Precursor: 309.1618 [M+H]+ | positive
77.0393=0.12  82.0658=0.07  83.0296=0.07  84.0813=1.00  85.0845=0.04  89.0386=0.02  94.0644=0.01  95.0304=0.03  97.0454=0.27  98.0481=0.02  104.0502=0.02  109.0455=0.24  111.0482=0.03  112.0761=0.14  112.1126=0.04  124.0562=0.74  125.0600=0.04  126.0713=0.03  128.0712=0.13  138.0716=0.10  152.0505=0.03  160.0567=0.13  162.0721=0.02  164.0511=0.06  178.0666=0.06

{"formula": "C16H21FN2O3", "smiles": "CCOC(=O)N1CCCC(C(=O)Nc2ccc(C)c(F)c2)C1", "instrument": "Bruker timsTOF Pro 2", "collision_energy": "60 eV", "ccs": "172.0"}
